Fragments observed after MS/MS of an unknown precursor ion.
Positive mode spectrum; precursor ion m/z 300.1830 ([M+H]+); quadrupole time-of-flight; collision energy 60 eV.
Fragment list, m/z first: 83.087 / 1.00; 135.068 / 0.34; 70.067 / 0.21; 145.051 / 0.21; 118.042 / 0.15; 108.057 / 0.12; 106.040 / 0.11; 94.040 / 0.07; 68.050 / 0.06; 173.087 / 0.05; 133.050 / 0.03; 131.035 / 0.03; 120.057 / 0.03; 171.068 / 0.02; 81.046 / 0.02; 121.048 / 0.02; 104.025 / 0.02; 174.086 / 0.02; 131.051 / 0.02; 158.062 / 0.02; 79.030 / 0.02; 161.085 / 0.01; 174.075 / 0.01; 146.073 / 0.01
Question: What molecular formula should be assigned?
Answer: C16H21N5O
Question: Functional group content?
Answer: amide; aniline nitrogen; nitrile; pyrrolidine
Question: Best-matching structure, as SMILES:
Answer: N#Cc1nccnc1NC1CCN(C(=O)C2CCCCC2)C1
